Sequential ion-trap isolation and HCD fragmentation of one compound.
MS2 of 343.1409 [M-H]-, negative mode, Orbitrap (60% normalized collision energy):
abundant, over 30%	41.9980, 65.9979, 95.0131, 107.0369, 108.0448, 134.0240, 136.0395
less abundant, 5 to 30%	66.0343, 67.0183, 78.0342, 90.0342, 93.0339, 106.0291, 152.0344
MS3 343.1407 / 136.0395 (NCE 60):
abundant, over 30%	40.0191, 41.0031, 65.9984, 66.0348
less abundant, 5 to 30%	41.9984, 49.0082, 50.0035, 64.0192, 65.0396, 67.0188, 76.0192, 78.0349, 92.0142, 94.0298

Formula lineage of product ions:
C17H19N4O4-, minus C10H13N3O2 gives C7H6NO2-
Question: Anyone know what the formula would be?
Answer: C17H20N4O4
Question: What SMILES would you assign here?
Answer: Cc1noc(C2(NC(=O)Nc3ccc4c(c3)OCO4)CCCCC2)n1
